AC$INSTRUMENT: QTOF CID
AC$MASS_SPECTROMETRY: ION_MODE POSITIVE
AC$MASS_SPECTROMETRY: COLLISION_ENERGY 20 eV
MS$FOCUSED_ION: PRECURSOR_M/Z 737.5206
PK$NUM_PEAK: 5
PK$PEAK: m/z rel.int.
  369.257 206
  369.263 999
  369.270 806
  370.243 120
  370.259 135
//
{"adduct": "[2M+H]+", "formula": "C22H32N4O", "precursor_ion": "C44H65N8O2+"}
